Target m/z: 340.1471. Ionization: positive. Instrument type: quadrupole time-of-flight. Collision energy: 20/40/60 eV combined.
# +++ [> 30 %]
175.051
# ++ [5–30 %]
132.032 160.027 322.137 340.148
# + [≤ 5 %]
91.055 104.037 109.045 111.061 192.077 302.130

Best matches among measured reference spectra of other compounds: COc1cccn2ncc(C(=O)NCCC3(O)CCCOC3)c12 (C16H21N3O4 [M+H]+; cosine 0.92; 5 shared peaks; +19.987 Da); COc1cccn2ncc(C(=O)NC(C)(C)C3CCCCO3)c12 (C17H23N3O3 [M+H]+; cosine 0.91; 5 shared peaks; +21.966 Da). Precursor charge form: [M+H]+. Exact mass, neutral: 339.1394. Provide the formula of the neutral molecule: C16H19F2N3O3. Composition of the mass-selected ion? C16H20F2N3O3+. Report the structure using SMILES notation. COc1cccn2ncc(C(=O)NCC3(O)CCC(F)(F)CC3)c12.
